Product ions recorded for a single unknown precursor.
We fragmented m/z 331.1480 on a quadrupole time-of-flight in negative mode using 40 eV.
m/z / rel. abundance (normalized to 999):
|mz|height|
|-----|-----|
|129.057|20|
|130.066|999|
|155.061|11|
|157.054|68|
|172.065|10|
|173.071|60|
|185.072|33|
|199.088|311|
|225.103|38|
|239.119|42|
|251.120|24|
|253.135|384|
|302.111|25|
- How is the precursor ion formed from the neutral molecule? [M-H]-
- Deduce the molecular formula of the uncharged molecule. C18H24N2O2S
- Give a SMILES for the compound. CCS(=O)C1CCCC(NC(=O)c2c(C)[nH]c3ccccc23)C1
